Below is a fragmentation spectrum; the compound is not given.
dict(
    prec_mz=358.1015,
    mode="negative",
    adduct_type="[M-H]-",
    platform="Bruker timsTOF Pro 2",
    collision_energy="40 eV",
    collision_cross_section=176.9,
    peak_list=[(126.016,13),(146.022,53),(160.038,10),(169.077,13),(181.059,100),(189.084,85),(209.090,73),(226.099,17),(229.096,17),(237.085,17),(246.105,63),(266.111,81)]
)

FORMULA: C15H16F3N3O4
SMILES: CNC(=O)C1CCC(C(=O)O)N(C(=O)c2ccc(C(F)(F)F)cn2)C1
